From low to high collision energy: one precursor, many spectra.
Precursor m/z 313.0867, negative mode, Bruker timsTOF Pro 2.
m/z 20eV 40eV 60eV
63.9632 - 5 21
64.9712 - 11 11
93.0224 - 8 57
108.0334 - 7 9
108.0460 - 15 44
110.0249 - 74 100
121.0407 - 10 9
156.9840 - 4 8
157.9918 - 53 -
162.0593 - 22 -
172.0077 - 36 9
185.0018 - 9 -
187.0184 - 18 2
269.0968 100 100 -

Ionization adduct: [M-H]-. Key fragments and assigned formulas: 269.0968 C12H17N2O3S-; 187.0184 C6H7N2O3S-; 172.0077 C6H6NO3S-; 162.0593 C6H12NO2S-; 157.9918 C5H4NO3S-; 108.0460 C6H6NO-; 93.0224 C5H3NO-; 64.9712 HO2S-. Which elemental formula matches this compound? C13H18N2O5S. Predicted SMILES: S(=O)(=O)(c1cncc(OC)c1)N1CCCCC1CC(=O)O. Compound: 2-{1-[(5-methoxypyridin-3-yl)sulfonyl]piperidin-2-yl}acetic acid.
